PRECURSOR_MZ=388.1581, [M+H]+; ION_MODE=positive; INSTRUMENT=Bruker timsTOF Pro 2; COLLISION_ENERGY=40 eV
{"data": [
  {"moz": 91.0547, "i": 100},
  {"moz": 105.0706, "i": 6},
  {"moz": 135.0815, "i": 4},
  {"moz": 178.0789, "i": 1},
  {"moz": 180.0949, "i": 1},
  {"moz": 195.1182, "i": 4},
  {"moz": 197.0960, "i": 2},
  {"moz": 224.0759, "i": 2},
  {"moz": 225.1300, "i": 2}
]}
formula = C21H25NO4S
fragments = 135.0815 C9H11O+, 105.0706 C8H9+, 91.0547 C7H7+
diagnostic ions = 91.0547 = benzyl/tropylium
rdbe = 10
smiles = Cc1cccc(C)c1OCC(=O)N(Cc1ccccc1)C1CCS(=O)(=O)C1
